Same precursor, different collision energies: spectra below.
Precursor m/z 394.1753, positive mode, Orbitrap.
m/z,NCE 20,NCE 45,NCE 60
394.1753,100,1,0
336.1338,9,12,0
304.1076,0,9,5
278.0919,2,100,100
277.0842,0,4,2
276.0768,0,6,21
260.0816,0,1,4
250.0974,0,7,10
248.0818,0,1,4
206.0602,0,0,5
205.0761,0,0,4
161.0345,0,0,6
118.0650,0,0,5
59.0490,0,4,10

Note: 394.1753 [C22H24N3O4+] is the top peak at low CE, replaced by 278.0919 [C16H12N3O2+] once the energy is high.
Adduct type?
[M+H]+
Neutral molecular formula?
C22H23N3O4
Likely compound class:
Benzodiazines
Identify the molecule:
Erlotinib
Identify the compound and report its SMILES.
C#Cc1cccc(Nc2ncnc3cc(OCCOC)c(OCCOC)cc23)c1
